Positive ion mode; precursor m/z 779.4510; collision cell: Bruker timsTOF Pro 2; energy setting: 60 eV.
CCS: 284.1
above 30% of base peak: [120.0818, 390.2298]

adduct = [2M+H]+
formula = C23H27N5O
rdbe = 13
smiles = CN(CCC(=O)Nc1cccc(-c2nnc3n2CCCCC3)c1)c1ccccc1
